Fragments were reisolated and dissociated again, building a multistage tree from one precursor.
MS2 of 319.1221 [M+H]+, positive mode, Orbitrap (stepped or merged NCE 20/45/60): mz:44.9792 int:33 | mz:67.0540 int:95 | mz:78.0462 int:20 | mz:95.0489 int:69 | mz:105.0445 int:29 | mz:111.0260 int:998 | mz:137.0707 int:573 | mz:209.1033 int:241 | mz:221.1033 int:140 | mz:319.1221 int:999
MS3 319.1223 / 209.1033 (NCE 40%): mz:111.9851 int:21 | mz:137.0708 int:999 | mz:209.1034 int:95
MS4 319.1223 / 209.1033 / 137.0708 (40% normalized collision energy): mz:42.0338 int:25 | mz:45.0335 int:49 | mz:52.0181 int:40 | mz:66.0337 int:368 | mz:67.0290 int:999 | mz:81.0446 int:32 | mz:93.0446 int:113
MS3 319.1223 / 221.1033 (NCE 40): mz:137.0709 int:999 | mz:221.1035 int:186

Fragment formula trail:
C15H19N4O2S+, minus C6H6S gives C9H13N4O2+
C15H19N4O2S+, minus C5H6S gives C10H13N4O2+
Neutral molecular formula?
C15H18N4O2S
Q: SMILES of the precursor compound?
O=C(NCCc1cccs1)c1cc(N2CCOCC2)ncn1
